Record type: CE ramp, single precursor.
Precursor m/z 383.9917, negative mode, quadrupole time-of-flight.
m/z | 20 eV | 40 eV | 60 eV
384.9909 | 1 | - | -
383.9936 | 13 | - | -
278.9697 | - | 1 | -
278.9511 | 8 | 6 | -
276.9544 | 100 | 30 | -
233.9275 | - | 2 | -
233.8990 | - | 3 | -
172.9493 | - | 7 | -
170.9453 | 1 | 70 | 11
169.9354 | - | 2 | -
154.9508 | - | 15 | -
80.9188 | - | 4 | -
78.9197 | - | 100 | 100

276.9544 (C9H10BrO3S-) dominates at low energy and 78.9197 (Br-) at high energy.
Which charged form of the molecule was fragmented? [M-H]-. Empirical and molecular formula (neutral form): C15H16BrNO4S. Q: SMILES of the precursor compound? CCCOc1cc(S(=O)(=O)Nc2ccccc2O)ccc1Br.
